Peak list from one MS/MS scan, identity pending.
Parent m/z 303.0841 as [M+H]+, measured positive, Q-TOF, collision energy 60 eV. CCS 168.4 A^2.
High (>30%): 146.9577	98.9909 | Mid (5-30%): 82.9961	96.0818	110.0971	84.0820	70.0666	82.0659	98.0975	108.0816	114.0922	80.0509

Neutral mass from [M+H]+: 303.0841 - 1.0073 = 302.0768 Da.
Accurate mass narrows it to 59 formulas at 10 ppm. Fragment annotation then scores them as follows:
C11H18Cl2F2N2O +1.3 ppm, 58%
C7H13F3N6O2S -1.5 ppm, 56%
C10H18ClF2N2O2P +1.9 ppm, 61%
C8H15FN2O9 +2.2 ppm, 58%
C12H18N2O3S2 +3.1 ppm, 89%
m/z 82.9961 cannot arise from C10H18ClF2N2O2P, but from C12H18N2O3S2 it is readily C4H3S+.
The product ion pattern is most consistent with C12H18N2O3S2 (mass error +3.1 ppm, RDBE 5).
Major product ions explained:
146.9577 C4H3O2S2+, loss of C8H16N2O
110.0971 C7H12N+, loss of C5H7NO3S2
108.0816 C7H10N+, loss of C5H9NO3S2
98.0975 C6H12N+, loss of C6H7NO3S2
96.0818 C6H10N+, loss of C6H9NO3S2
84.0820 C5H10N+, loss of C7H9NO3S2
82.9961 C4H3S+, loss of C8H16N2O3S
82.0659 C5H8N+, loss of C7H11NO3S2
70.0666 C4H8N+, loss of C8H11NO3S2; pyrrolinium (proline/pyrrolidine immonium)
Suggested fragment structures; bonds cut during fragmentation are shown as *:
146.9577 *S(=O)(=O)c1cccs1
98.0975 *CC1CCCN1C*
96.0818 *CC1CCCN1C*
82.9961 *c1cccs1
Confirmed: O=S(=O)(NCC1CN2CCCC2CO1)c1cccs1 (C12H18N2O3S2).
